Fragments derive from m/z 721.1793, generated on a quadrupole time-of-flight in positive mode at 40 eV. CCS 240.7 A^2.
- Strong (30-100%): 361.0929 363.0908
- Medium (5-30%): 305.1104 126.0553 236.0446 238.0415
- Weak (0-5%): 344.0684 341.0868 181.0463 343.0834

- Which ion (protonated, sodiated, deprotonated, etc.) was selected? [2M+H]+
- exact_mass_neutral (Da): 360.0852
- Formula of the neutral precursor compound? C16H16ClF3N2O2
- Structure, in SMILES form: O=C1CC(C(=O)NC2(c3cc(C(F)(F)F)ccc3Cl)CC2)CCN1
